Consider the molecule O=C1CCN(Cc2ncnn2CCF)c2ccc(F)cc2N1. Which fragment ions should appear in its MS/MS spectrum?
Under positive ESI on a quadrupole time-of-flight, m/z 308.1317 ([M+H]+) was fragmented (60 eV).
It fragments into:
large (>30%) | 83.0294, 110.0403, 151.0669
medium (5-30%) | 70.0402, 112.0557, 116.0623, 124.0558, 131.0605, 136.0436, 137.0508, 150.0593, 175.0664
